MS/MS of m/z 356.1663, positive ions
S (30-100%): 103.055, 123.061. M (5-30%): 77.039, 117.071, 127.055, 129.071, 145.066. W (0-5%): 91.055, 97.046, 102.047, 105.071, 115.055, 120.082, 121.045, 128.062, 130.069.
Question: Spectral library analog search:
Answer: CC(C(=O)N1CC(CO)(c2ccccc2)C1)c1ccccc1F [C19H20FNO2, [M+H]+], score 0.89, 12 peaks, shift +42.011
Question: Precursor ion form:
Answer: [M+H]+
Question: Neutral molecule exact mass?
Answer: 355.1584
Question: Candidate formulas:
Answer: C21H22FNO3 (+1.8 ppm), C13H23F6NO3 (+2.3 ppm), C15H24F3NO5 (-4.6 ppm), C15H27ClFNO5 (+8.0 ppm), C9H19F6N7O (+9.8 ppm); 56 CHNOPSFCl formulas within 10 ppm
Question: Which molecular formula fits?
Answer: C21H22FNO3
Question: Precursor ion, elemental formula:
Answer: C21H23FNO3+
Question: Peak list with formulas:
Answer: 128.062 C10H8+, 123.061 C8H8F+, 115.055 C9H7+
Question: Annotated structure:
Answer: COC(=O)C1CN(C(=O)C(C)c2cccc(F)c2)CC1c1ccccc1
Question: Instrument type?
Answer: Bruker timsTOF Pro 2
Question: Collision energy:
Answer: 60 eV
Question: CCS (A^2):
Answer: 183.7
